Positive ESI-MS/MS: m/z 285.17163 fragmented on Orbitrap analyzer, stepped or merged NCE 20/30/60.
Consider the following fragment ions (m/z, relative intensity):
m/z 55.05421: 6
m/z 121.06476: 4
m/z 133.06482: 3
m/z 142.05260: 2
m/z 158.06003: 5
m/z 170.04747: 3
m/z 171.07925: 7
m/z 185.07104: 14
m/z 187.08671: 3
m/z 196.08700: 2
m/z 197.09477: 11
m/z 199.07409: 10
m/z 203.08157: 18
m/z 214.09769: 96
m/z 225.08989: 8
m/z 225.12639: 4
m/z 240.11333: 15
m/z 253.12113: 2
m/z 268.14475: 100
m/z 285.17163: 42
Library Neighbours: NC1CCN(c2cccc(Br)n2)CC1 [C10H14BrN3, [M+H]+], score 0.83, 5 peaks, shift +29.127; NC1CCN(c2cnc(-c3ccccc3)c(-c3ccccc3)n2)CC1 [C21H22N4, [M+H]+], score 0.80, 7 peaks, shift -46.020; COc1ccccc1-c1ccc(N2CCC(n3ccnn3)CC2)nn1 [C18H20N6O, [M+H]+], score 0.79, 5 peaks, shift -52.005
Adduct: [M+H]+
Candidate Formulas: C13H21FN4O2 (-1.8 ppm), C16H20N4O (+2.3 ppm), C12H25FO6 (+2.9 ppm), C15H25ClN2O (-4.2 ppm), C8H24N6O3S (+4.6 ppm); 8 CHNOPSFCl formulas within 5 ppm
Formula: C16H20N4O
Groups: methoxy, primary amine, benzene ring, piperidine, pyrimidine
Smiles: COc1ccc(-c2ccnc(N3CCC(N)CC3)n2)cc1
